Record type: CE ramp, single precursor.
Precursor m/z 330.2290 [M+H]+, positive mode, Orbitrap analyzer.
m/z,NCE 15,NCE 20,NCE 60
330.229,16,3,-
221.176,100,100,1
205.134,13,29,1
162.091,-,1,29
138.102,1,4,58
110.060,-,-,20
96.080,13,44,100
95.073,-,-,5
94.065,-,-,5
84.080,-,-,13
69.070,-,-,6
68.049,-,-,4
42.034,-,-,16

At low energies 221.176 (C12H21N4+) dominates the spectrum; 96.080 (C6H10N+) does so at high energies.
formula: C18H27N5O
smiles: Cc1cccnc1OC1CCN(Cc2nnc(C(C)C)n2C)CC1
